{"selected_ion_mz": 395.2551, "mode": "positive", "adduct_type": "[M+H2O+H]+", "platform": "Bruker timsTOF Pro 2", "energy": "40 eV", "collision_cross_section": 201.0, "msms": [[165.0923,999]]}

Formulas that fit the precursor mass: C19H37FN2S2 (-2.6 ppm), C21H32N2O4 (+2.8 ppm), C21H32F4O (-4.4 ppm), C22H33FN2S (+6.4 ppm), C16H30F2N6O2 (-6.8 ppm); 34 CHNOPSFCl formulas within 10 ppm. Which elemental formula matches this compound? C21H32N2O4. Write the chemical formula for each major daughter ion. 165.0923 C10H13O2+. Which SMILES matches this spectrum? O=C(CCc1ccc(OC)c(OC)c1)N1CCC(CN2CCOCC2)CC1.
